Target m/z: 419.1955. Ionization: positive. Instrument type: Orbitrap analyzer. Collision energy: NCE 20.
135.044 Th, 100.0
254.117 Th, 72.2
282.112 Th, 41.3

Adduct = [M+H]+
Formula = C25H26N2O4
Diagnostic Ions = 135.044 = methylenedioxybenzyl or methoxybenzoyl
Smiles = CCOc1ccc(NC(=O)C(Cc2ccccc2)NC(=O)c2ccc(OC)cc2)cc1
